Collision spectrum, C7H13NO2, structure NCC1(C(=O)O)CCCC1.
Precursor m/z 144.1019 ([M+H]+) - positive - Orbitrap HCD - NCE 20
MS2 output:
strong (>30%): 69.0700 [C5H9+] 97.0651 [C6H9O+] 98.0967 [C6H12N+]
medium (5-30%): 81.0701 [C6H9+] 126.0919 [C7H12NO+] 144.1026 [C7H14NO2+]
